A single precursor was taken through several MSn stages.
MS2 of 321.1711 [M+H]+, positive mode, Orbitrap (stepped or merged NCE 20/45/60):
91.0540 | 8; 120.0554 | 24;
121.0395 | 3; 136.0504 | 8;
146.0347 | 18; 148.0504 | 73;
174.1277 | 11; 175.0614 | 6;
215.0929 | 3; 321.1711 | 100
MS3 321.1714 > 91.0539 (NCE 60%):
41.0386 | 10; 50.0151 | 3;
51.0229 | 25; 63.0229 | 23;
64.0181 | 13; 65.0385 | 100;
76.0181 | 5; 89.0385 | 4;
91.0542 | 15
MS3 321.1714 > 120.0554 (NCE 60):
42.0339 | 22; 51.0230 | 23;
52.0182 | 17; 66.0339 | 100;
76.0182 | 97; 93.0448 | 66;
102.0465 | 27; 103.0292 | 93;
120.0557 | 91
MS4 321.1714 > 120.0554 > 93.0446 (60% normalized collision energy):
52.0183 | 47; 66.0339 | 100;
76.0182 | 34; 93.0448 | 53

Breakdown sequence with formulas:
C19H21N4O+ -(C12H14N4O)-> C7H7+
C19H21N4O+ -(C13H15NO)-> C6H6N3+ -(CHN)-> C5H5N2+
formula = C19H20N4O
name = 1-{3H-imidazo[4,5-b]pyridine-6-carbonyl}-3-methyl-4-phenylpiperidine
smiles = CC1CN(C(=O)c2cnc3nc[nH]c3c2)CCC1c1ccccc1
